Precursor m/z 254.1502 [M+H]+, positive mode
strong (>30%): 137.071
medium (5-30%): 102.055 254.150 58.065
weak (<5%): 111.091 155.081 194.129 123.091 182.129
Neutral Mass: 253.1426
Formula: C12H19N3O3
Fragments: 137.071 C7H9N2O+; 111.091 C6H11N2+; 102.055 C4H8NO2+; 58.065 C3H8N+
Smiles: CCc1cc(C(=O)N(CC)CCC(=O)O)n(C)n1
Instrument: Orbitrap ID-X
Collision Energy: 30% (normalized)
